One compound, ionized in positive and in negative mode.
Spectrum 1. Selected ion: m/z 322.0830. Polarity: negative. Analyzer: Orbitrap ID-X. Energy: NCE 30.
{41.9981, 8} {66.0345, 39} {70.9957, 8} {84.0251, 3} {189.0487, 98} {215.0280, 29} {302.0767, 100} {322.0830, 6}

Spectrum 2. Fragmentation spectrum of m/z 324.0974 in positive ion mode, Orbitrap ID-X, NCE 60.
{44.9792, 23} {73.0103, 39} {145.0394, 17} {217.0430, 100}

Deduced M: 323.0903 from 322.0830 as [M-H]-, 323.0901 from 324.0974 as [M+H]+.
Question: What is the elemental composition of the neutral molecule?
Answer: C15H15F2N3OS
Question: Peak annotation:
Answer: from the [M-H]- precursor, 302.0767 C15H13FN3OS-, 215.0280 C11H7N2OS-, 189.0487 C10H9N2S-, 66.0345 C4H4N-, 41.9981 CNO-
Question: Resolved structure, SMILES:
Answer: Cc1csc(-c2ccc(NC(=O)N3CCC(F)(F)C3)cc2)n1
Question: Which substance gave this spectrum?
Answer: 3,3-difluoro-N-[4-(4-methyl-1,3-thiazol-2-yl)phenyl]pyrrolidine-1-carboxamide
